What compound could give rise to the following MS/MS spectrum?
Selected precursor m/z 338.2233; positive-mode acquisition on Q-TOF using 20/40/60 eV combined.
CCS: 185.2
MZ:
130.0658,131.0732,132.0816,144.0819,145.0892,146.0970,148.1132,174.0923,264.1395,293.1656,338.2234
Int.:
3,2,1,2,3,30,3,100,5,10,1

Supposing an [M+H]+ ion, M works out to 338.2233 - 1.0073 = 337.2160 Da.
We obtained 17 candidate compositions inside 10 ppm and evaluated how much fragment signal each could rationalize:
C18H28FN3O2 -1.6 ppm, 91%
C21H27N3O +1.8 ppm, 100%
C19H32NO2P -3.1 ppm, 91%
C18H31N3OS -8.2 ppm, 91%
Record: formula C21H27N3O; mass accuracy +1.8 ppm; RDBE 10; chosen by fragment support.
Subformula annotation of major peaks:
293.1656 C19H21N2O+, loss of dimethylamine or ethylamine (C2H7N)
264.1395 C18H18NO+, loss of C3H10N2
174.0923 C11H12NO+, loss of C10H16N2
146.0970 C10H12N+, loss of C11H16N2O
145.0892 C10H11N+, loss of C11H17N2O
130.0658 C9H8N+, loss of C12H20N2O
Possible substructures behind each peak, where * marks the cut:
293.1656 *C(CNCc1ccc2c(c1)CCC(=O)N2C)c1ccccc1
174.0923 *Cc1ccc2c(c1)CCC(=O)N2C
146.0970 *CC(c1ccccc1)N(C)C
The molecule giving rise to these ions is CN1C(=O)CCc2cc(CNCC(c3ccccc3)N(C)C)ccc21 (C21H27N3O).
